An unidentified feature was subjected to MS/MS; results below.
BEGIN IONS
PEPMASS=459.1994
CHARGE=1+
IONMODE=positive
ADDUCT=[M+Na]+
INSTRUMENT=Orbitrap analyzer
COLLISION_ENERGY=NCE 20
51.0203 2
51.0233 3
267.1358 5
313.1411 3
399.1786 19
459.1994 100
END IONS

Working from [M+Na]+: M = 459.1994 - 22.9892 = 436.2102 Da.
The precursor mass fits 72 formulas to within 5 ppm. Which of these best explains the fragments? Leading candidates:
C18H29N8O3P +0.4 ppm, 100%
C19H28F4N4O3 +1.0 ppm, 100%
C23H32O8 +1.1 ppm, 100%
C24H28N4O4 -2.0 ppm, 100%
Equal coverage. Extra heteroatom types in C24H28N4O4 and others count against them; C23H32O8 stands (+1.1 ppm, RDBE 8).
Sub-formulas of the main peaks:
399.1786 C21H28NaO6+, loss of acetic acid (C2H4O2)
313.1411 C17H22NaO4+, loss of C6H10O4
267.1358 C16H20NaO2+, loss of C7H12O6
Class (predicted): Terpene lactones
Formula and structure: C23H32O8; C=C1C(=O)OC2CC(COC(=O)C(C)C)=C(C(C)CCCOC(C)=O)C(OC(C)=O)C12
